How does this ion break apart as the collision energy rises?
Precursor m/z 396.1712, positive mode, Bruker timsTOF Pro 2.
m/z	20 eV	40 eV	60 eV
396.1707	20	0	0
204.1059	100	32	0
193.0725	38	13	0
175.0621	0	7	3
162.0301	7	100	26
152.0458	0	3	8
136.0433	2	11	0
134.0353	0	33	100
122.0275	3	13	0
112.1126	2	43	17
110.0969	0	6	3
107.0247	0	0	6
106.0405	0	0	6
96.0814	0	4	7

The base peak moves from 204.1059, C9H18NO2S+, at the lowest energy to 134.0353, C6H4N3O+, at the highest.
Question: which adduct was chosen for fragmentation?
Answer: [M+H]+
Question: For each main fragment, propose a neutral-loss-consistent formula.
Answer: 204.1059 C9H18NO2S+; 193.0725 C8H9N4O2+; 162.0301 C7H4N3O2+; 136.0433 C4H10NO2S+; 134.0353 C6H4N3O+; 122.0275 C3H8NO2S+; 112.1126 C7H14N+
Question: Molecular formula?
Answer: C17H25N5O4S
Question: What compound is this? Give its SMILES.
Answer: CCS(=O)(=O)N1CCC(C(C)N(C)C(=O)c2ccc3[nH]c(=O)[nH]c3n2)CC1
